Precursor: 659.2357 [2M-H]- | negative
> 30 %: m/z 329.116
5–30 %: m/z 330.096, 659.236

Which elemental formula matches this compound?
C17H18N2O5
MS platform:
Bruker timsTOF Pro 2
CE:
20 eV
Collision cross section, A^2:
253.8
